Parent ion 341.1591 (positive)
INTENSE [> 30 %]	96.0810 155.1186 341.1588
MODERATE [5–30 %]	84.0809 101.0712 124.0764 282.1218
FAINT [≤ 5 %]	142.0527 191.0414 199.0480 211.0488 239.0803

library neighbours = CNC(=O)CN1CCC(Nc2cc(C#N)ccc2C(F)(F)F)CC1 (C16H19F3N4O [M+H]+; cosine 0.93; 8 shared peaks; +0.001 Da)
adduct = [M+H]+
neutral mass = 340.1511
formula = C16H19F3N4O
fragments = 282.1218 C14H15F3N3+; 155.1186 C8H15N2O+; 101.0712 C4H9N2O+; 96.0810 C6H10N+; 84.0809 C5H10N+
rdbe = 8
smiles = CNC(=O)CN1CCC(Nc2ccc(C#N)c(C(F)(F)F)c2)CC1
instrument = Bruker timsTOF Pro 2
collision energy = 20/40/60 eV combined
ccs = 189.6
